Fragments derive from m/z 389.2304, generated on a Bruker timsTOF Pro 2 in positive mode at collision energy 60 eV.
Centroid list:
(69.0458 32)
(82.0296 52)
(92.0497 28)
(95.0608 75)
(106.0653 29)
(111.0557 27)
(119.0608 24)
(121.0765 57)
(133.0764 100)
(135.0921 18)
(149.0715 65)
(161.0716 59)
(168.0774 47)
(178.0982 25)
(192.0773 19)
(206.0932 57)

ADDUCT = [M+H]+
CANDIDATE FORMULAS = C19H28N6O3 (+2.2 ppm), C24H36S2 (-7.0 ppm), C24H28N4O (-8.2 ppm), C16H30ClFN8 (-9.0 ppm), C19H33FN2O3S (+9.1 ppm); 61 CHNOPSFCl formulas within 10 ppm
FORMULA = C19H28N6O3
PRECURSOR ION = C19H29N6O3+
SMILES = Cn1cc(C2C(CNc3cc(=O)n(C)c(=O)n3C)CC(=O)N2C(C)(C)C)cn1
